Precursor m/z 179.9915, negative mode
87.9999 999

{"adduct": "[M-H]-", "candidate_formulas": "C5H2F3NO3 (+0.5 ppm)", "formula": "C5H2F3NO3", "fragments": "87.9999 C3F2N-", "rdbe": "4", "smiles": "O=C(O)c1ncoc1C(F)(F)F", "instrument": "Orbitrap ID-X", "collision_energy": "60% (normalized)"}
